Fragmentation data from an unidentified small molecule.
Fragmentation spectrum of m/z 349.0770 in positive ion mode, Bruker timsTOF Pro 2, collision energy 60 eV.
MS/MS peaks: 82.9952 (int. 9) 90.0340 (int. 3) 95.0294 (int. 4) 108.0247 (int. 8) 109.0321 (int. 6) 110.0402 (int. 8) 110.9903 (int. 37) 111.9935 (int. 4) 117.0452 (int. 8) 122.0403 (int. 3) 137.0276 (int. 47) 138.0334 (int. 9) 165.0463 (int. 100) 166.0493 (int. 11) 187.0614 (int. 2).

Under [M+H]+, neutral M equals 349.0770 - 1.0073 = 348.0697 Da.
formula_candidates=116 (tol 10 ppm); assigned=C15H13FN4O3S; error=+1.4 ppm; rdbe=11
Given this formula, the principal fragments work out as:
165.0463 C8H6FN2O+, loss of C7H8N2O2S
122.0403 C7H5FN+, loss of C8H9N3O3S
117.0452 C7H5N2+, loss of C8H9FN2O3S
110.0402 C6H5FN+, loss of C9H9N3O3S
108.0247 C6H3FN+, loss of C9H11N3O3S
95.0294 C6H4F+, loss of C9H10N4O3S
82.9952 C4H3S+, loss of C11H11FN4O3
We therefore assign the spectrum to COC(=O)Nc1cc(NCc2noc(-c3ccsc3)n2)ccc1F, a compound of formula C15H13FN4O3S.
